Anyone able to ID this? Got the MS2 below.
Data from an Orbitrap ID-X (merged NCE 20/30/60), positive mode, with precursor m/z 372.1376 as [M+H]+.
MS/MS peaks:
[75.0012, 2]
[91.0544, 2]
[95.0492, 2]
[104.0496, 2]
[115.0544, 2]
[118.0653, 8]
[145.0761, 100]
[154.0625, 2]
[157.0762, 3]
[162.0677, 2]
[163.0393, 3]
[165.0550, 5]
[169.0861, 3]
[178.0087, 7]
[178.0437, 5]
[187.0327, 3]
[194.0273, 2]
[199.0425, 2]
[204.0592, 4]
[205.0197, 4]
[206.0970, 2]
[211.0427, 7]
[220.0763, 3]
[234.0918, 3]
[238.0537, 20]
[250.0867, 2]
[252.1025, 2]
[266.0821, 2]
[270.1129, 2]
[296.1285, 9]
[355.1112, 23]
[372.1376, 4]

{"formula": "C19H21N3O3S", "smiles": "COc1cc(C2CC(c3ccccc3)=NN2C(N)=S)cc(OC)c1OC"}
